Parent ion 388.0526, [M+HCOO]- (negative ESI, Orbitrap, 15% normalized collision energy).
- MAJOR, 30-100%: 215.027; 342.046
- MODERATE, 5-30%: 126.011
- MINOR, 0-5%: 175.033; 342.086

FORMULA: C17H14ClN3OS
GROUPS: urea; benzene ring; pyridine; thiophene; aryl chloride
SMILES: c1c(CNC(=O)Nc2ccccc2Cl)ccnc1-c1cccs1
